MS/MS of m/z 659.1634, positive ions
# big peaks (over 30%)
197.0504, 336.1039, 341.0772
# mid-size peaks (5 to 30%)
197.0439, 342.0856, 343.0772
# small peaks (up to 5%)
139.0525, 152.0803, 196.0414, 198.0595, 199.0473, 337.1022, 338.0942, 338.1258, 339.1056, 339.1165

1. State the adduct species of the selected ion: [2M+Na]+
2. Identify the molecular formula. C15H15ClN4O2
3. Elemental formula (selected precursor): C30H30Cl2N8NaO4+
4. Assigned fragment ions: 341.0772 C15H15ClN4NaO2+
5. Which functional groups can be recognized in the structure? amide; benzene ring; pyrazole; aryl chloride
6. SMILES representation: O=C(CNC(=O)C1(c2cccc(Cl)c2)CC1)Nc1cn[nH]c1
7. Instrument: Bruker timsTOF Pro 2
8. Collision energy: 20/40/60 eV combined
9. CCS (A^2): 256.3
